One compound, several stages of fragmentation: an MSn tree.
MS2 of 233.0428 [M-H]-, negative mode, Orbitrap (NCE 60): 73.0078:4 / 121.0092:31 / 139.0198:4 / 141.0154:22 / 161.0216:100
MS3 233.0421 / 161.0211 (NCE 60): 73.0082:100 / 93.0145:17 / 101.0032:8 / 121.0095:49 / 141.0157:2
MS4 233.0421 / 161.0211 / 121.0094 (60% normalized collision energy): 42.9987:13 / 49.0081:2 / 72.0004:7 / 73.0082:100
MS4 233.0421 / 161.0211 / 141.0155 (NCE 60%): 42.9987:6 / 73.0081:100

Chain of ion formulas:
C10H8F3O3-, minus FH5O3 gives C10H3F2-, minus F2H2 gives C10H-
C10H8F3O3-, minus FH5O3 gives C10H3F2-, minus FH gives C10H2F-
FORMULA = C10H9F3O3
NAME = 2-[4-(trifluoromethyl)phenoxy]propanoic Acid
SMILES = CC(Oc1ccc(C(F)(F)F)cc1)C(=O)O
